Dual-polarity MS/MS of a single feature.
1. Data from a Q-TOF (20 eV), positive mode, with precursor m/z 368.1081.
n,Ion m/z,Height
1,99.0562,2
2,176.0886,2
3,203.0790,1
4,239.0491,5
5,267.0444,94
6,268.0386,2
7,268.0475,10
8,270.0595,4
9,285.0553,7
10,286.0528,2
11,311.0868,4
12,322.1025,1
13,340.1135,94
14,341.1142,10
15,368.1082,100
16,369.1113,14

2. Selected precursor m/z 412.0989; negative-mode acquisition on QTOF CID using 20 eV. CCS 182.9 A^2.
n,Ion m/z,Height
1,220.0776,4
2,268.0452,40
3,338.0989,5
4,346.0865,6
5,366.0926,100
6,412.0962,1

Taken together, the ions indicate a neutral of 367.1008 from 368.1081 as [M+H]+, 367.1007 from 412.0989 as [M+HCOO]-.
What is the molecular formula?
C16H18FN3O4S
Exercise: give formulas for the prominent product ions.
from the [M+HCOO]- precursor, 366.0926 C16H17FN3O4S-, 346.0865 C16H16N3O4S-, 338.0989 C15H17FN3O3S-, 268.0452 C12H11FNO3S-
In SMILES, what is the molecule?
O=C1CN(S(=O)(=O)c2ccc(C(=O)N3CCC=C(F)C3)cc2)CCN1
